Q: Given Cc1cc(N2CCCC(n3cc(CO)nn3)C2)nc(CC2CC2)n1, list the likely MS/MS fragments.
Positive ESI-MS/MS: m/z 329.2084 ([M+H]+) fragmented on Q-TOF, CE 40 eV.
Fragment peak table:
strong (>30%): 176.1186 [C10H14N3+] 202.1343 [C12H16N3+] 230.1655 [C14H20N3+]
medium (5-30%): 161.0969 162.1061 188.1186 [C11H14N3+] 189.1267 190.1338 [C11H16N3+] 216.1498 [C13H18N3+]
weak (<5%): 135.0825 164.1185 [C9H14N3+] 174.1030 [C10H12N3+] 271.1924
Collision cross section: 175.3
